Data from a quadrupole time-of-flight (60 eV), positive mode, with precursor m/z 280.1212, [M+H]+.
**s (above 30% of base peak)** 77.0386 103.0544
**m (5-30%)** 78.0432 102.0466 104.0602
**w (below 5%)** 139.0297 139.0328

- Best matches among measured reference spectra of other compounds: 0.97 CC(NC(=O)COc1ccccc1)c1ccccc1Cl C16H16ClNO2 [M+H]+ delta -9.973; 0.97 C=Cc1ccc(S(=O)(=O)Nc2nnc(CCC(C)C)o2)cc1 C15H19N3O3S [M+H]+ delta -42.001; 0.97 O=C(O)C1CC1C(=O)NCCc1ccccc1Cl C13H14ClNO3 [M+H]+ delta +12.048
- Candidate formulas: C14H18ClN3O (+0.3 ppm), C11H21NO5S (-0.4 ppm), C9H18ClF4N3 (+5.0 ppm), C6H16F3N5O4 (-5.4 ppm); 20 CHNOPSFCl formulas within 10 ppm
- Formula: C14H18ClN3O
- Identify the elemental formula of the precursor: C14H19ClN3O+
- Peak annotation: 103.0544 C8H7+, 102.0466 C8H6+, 77.0386 C6H5+
- Identify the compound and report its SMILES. CCCc1noc(CNC(C)c2ccccc2Cl)n1
